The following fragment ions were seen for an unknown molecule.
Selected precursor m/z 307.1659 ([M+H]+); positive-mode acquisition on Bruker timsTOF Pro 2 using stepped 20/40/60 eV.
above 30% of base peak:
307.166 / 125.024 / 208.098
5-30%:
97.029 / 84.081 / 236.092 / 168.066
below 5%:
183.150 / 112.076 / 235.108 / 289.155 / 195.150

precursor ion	C16H23N2O4+
fragments	236.092 C12H14NO4+; 208.098 C11H14NO3+; 125.024 C6H5O3+; 97.029 C5H5O2+; 84.081 C5H10N+
diagnostic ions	84.081 = tetrahydropyridinium (piperidine type)
formula	C16H22N2O4
smiles	O=C(NCC1CC1)C1CCCN(Cc2cc(=O)c(O)co2)C1
